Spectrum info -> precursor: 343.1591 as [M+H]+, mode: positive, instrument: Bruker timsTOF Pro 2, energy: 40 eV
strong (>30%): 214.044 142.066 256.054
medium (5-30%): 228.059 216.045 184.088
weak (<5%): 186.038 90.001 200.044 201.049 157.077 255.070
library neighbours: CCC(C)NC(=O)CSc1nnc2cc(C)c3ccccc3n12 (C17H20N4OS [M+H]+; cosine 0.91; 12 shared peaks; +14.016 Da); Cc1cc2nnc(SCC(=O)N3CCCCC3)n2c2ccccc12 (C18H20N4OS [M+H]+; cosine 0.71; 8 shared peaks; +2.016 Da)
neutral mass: 342.1514
formula: C18H22N4OS
fragments: 256.054 C13H10N3OS+; 228.059 C12H10N3S+; 214.044 C11H8N3S+; 184.088 C11H10N3+; 90.001 C2H4NOS+
groups: amide, thioether, benzene ring, pyridine
smiles: n12c(SCC(=O)NC(CC)CC)nnc1cc(C)c1ccccc12
